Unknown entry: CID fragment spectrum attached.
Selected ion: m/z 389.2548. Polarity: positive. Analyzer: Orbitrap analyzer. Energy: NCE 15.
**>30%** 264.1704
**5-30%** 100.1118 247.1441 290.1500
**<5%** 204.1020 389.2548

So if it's [M+H]+, the molecule itself is 389.2548 - 1.0073 = 388.2475 Da.
5 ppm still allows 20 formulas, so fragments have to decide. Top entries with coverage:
C12H34FN8O3P -0.1 ppm, 100%
C21H32N4O3 +0.2 ppm, 100%
C11H30F2N10O3 +1.2 ppm, 100%
C14H32N10OS -1.6 ppm, 100%
C16H33ClN8O +2.4 ppm, 100%
Parsimony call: C21H32N4O3 (+0.2 ppm, RDBE 8) beats C11H30F2N10O3, which covers the fragments equally but needs more heteroatom kinds.
How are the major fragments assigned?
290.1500 C15H20N3O3+, loss of C6H13N
264.1704 C14H22N3O2+, loss of C7H11NO
247.1441 C14H19N2O2+, loss of C7H14N2O
204.1020 C12H14NO2+, loss of C9H19N3O
100.1118 C6H14N+, loss of C15H19N3O3
Fragment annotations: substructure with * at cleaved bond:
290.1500 *C(=O)NCCNC(=O)c1ccc(NC(=O)C(C)(C)C)cc1
264.1704 *NCCNC(=O)c1ccc(NC(=O)C(C)(C)C)cc1
247.1441 *CCNC(=O)c1ccc(NC(=O)C(C)(C)C)cc1
204.1020 *C(=O)c1ccc(NC(=O)C(C)(C)C)cc1
ID: CC(C)(C)C(=O)Nc1ccc(C(=O)NCCNC(=O)NC2CCCCC2)cc1  FORMULA: C21H32N4O3
